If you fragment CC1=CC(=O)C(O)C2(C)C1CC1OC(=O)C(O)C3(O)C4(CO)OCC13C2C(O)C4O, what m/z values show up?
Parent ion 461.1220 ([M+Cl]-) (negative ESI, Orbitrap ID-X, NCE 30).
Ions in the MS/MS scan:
M/Z,RA
287.128,261
377.124,372
389.123,261
407.134,999
